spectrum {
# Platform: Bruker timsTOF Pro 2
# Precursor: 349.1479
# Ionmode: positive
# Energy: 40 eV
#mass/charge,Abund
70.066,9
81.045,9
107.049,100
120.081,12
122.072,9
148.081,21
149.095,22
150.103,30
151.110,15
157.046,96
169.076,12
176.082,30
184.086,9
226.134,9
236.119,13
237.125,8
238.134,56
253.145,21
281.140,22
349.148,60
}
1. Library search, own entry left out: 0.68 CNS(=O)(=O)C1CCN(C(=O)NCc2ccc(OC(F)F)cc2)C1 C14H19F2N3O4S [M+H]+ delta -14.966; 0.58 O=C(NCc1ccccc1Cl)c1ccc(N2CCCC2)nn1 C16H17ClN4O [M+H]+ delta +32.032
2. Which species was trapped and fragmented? [M+H]+
3. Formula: C17H18F2N4O2
4. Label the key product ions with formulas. 281.140 C16H17N4O+; 253.145 C15H17N4+; 184.086 C11H10N3+; 176.082 C9H10N3O+; 157.046 C8H7F2O+; 150.103 C8H12N3+; 107.049 C7H7O+; 70.066 C4H8N+
5. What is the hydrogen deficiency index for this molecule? 10
6. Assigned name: N-{[4-(difluoromethoxy)phenyl]methyl}-6-(pyrrolidin-1-yl)pyridazine-3-carboxamide
7. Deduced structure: O=C(NCc1ccc(OC(F)F)cc1)c1ccc(N2CCCC2)nn1
